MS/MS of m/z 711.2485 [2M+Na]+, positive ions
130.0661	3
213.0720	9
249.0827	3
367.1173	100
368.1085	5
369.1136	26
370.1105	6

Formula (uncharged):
C19H21ClN2O2
What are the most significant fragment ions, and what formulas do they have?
130.0661 C9H8N+
Resolved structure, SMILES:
O=C(NCCO)c1cccc(NC2CC(c3ccccc3Cl)C2)c1
Library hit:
3-{[3-(2-chlorophenyl)cyclobutyl]amino}-N-(2-hydroxyethyl)benzamide
Which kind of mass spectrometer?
Bruker timsTOF Pro 2
Collision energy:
60 eV
Collision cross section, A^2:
248.6
